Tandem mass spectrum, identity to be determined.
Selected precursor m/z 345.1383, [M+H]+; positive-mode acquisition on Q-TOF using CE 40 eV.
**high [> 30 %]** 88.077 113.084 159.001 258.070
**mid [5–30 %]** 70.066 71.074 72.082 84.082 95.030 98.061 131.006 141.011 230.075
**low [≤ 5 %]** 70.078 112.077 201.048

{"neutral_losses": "C4H9NO (morpholine) to 258.070", "formula": "C16H22ClFN2O3", "name": "2-(2-chloro-6-fluorophenoxy)-N-[2-methyl-2-(morpholin-4-yl)propyl]acetamide", "smiles": "CC(C)(CNC(=O)COc1c(F)cccc1Cl)N1CCOCC1"}
